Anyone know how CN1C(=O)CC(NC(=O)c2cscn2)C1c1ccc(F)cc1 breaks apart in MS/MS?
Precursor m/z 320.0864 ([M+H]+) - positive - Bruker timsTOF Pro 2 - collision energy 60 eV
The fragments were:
83.9906(27) <C3H2NS+>; 109.0449(42) <C7H6F+>; 111.9861(100); 115.0541(67) <C9H7+>; 133.0458(71) <C9H6F+>; 135.0606(27) <C9H8F+>; 162.0713(23) <C10H9FN+>; 192.0832(24)
